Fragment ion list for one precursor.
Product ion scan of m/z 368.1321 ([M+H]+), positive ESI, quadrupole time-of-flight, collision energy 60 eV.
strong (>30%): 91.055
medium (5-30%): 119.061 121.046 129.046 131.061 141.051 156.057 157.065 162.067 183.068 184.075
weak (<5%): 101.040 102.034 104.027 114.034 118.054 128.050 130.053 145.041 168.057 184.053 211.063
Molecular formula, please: C19H15F2N5O
Translate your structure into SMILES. N#Cc1cnn(-c2ccc(C(=O)NC(c3ccccc3)C(F)F)cc2)c1N
